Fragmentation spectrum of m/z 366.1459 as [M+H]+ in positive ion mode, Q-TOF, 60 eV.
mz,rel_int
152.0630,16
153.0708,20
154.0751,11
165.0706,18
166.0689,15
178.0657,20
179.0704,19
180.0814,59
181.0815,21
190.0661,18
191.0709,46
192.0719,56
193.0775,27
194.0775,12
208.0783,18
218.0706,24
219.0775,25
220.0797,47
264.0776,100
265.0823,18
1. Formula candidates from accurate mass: C23H18F3N (-1.4 ppm), C12H21ClFN7O3 (+2.1 ppm), C20H19N3O4 (+2.9 ppm), C11H24N7O3PS (-3.5 ppm), C14H24ClN3O6 (+8.9 ppm); 85 CHNOPSFCl formulas within 10 ppm
2. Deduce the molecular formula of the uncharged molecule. C20H19N3O4
3. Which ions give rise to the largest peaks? 264.0776 C15H10N3O2+, 218.0706 C14H8N3+
4. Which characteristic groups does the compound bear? carboxylic acid, ester, methoxy, benzene ring, pyridine, pyrazole
5. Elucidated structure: COC(=O)c1ccc(C=Cc2cc(C(=O)O)c3cnn(C(C)C)c3n2)cc1
